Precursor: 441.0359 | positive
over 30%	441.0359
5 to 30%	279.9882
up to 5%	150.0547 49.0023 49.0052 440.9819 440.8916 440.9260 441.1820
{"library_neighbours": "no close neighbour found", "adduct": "[M+H]+", "formula": "C20H14BrFN4O2", "fragments": "150.0547 C8H8NO2+", "smiles": "Fc1ccc(-c2nc3cnc(Br)cn3c2Nc2ccc3c(c2)OCCO3)cc1", "name": "6-bromo-N-(2,3-dihydro-1,4-benzodioxin-6-yl)-2-(4-fluorophenyl)imidazo[1,2-a]pyrazin-3-amine", "instrument": "Orbitrap ID-X", "collision_energy": "NCE 20"}
